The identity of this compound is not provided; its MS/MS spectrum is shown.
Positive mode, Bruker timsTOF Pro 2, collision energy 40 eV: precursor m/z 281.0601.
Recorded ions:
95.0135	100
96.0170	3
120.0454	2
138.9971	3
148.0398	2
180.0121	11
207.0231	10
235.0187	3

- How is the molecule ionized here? [M+H]+
- Top-ranked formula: C12H12N2O4S
- Putative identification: ethyl 2-[2-(furan-2-amido)-1,3-thiazol-4-yl]acetate
- Which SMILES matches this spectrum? CCOC(=O)Cc1csc(NC(=O)c2ccco2)n1
